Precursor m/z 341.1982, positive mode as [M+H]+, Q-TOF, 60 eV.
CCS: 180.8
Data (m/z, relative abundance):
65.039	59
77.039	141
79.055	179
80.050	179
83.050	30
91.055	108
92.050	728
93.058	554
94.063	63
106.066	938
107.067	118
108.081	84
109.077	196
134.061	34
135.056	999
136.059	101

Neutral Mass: 340.1899
Candidate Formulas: C17H29N2O3P (-1.9 ppm), C19H24N4O2 (+2.9 ppm), C14H22F2N8 (-7.7 ppm), C12H29N4O5P (+9.9 ppm); 36 CHNOPSFCl formulas within 10 ppm
Formula: C19H24N4O2
Smiles: CC(C)CC(=O)Nc1cccc(CNC(=O)NCc2cccnc2)c1
